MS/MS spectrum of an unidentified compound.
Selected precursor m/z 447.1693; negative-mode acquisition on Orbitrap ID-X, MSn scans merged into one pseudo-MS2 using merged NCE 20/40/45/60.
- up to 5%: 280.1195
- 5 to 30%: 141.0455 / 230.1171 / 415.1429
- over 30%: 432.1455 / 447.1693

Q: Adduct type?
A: [M-H]-
Q: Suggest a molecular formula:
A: C24H25ClN6O
Q: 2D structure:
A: COc1cc(N2CCC(N)CC2)ccc1Nc1ncc(Cl)c(-c2c[nH]c3ccccc23)n1
